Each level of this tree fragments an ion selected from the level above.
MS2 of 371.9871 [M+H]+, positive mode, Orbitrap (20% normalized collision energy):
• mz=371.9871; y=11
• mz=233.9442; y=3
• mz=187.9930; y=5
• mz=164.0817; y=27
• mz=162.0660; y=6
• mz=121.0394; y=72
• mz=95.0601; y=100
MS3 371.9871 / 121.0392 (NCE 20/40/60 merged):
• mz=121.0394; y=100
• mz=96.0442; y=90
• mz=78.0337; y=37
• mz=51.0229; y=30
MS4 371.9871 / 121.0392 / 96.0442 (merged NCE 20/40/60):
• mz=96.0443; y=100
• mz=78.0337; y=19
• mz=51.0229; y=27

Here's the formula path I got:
C13H11ClN3O4S2+, minus C7H6ClNO3S2 gives C6H5N2O+
Formula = C13H10ClN3O4S2
Class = Organic acids and derivatives > Carboxylic acids and derivatives > Amino acids, peptides, and analogues
Smiles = CN1C(C(=O)Nc2ccccn2)=C(O)c2sc(Cl)cc2S1(=O)=O
Name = Lornoxicam
